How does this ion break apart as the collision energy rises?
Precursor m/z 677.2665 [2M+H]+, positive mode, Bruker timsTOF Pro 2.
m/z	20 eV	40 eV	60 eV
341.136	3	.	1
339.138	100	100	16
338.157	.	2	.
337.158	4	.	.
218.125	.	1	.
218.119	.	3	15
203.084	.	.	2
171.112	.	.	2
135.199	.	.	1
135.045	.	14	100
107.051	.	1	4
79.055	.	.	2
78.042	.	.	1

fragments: 218.119 C13H16NO2+, 135.045 C8H7O2+
formula: C16H22N2O4S
smiles: Cc1ccc(C(=O)N2CCCC(N3CCCS3(=O)=O)C2)cc1O
